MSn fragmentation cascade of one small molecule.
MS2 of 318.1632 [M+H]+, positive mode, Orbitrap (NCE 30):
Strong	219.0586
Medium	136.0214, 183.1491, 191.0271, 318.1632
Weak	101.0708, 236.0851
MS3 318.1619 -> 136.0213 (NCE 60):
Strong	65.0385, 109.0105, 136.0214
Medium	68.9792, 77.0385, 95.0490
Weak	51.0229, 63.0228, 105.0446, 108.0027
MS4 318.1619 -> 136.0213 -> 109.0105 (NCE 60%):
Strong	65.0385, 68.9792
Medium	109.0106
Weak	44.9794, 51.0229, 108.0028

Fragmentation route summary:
C17H24N3OS+ -(C10H18N2O)-> C7H6NS+ -(CHN)-> C6H5S+
Formula	C17H23N3OS
Smiles	O=C(NCCCNC1CCCCC1)c1nc2ccccc2s1
